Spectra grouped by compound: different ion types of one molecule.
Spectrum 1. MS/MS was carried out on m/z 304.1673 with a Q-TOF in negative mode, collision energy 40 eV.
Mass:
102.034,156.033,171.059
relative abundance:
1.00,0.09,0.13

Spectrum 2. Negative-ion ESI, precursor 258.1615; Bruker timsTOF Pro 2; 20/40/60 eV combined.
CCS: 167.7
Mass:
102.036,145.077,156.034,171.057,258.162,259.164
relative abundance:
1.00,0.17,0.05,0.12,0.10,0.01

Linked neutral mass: 259.1691 from 304.1673 as [M+HCOO]-, 259.1688 from 258.1615 as [M-H]-
formula: C15H21N3O
fragments: from the [M-H]- precursor, 171.057 C10H7N2O-; 156.034 C9H4N2O-; 145.077 C9H9N2-; 102.036 C7H4N-
smiles: CCC(C)(C)NC(=O)NC(C)c1cccc(C#N)c1
name: 1-[1-(3-cyanophenyl)ethyl]-3-(2-methylbutan-2-yl)urea
